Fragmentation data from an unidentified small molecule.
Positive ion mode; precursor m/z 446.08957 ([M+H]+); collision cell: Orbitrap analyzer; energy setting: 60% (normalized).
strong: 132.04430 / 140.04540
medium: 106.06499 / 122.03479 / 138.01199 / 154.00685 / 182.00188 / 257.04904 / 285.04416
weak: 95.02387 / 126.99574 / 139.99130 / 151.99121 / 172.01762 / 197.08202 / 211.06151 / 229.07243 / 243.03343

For [M+H]+ the neutral molecule weighs 446.08957 - 1.0073 = 445.0823.
Accurate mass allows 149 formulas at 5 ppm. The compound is C20H14F3N5O2S (+0.6 ppm, 15 rings plus double bonds).
My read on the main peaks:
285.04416 C13H9N4O2S+, loss of C7H6F3N
257.04904 C12H9N4OS+, loss of C8H6F3NO
132.04430 C8H6NO+, loss of C12H9F3N4OS
106.06499 C7H8N+, loss of C13H7F3N4O2S
Likely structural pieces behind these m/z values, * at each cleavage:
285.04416 *C(=O)CSc1nc2[nH]ncc2c(=O)n1-c1ccccc1
257.04904 *CSc1nc2[nH]ncc2c(=O)n1-c1ccccc1
132.04430 *CC(=O)Nc1cccc(*)c1
Answer: C20H14F3N5O2S, O=C(CSc1nc2[nH]ncc2c(=O)n1-c1ccccc1)Nc1cccc(C(F)(F)F)c1
